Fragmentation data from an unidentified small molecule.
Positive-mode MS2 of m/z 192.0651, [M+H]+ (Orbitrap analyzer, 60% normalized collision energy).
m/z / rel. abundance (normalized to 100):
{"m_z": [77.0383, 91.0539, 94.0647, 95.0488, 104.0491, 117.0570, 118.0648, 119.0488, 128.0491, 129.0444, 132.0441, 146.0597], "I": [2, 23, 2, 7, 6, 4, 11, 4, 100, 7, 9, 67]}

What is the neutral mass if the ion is [M+H]+? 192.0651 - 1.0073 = 191.0578 Da.
Exam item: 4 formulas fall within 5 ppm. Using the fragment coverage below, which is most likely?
C8H11F2NS -1.1 ppm, 11%
C10H9NO3 -2.2 ppm, 97%
C5H10ClN5O +2.3 ppm, 0%
m/z 128.0491 fits C10H9NO3 (as C9H6N+) and rules out C8H11F2NS.
Scoring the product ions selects C10H9NO3 (mass error -2.2 ppm, RDBE 7).
Going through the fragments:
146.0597 C9H8NO+, loss of formic acid (or H2O + CO) (CH2O2)
132.0441 C8H6NO+, loss of C2H4O2
128.0491 C9H6N+, loss of CH4O3
119.0488 C8H7O+, loss of C2H3NO2
118.0648 C8H8N+, loss of C2H2O3
117.0570 C8H7N+, loss of C2H3O3
104.0491 C7H6N+, loss of C3H4O3
91.0539 C7H7+, loss of C3H3NO3; benzyl/tropylium
Here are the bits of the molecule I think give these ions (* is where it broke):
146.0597 *C1CC(=O)Nc2ccccc21
132.0441 *CC(=O)Nc1ccccc1*
The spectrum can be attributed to 2-oxo-1,2,3,4-tetrahydroquinoline-4-carboxylic acid, C10H9NO3, O=C1CC(C(=O)O)c2ccccc2N1.
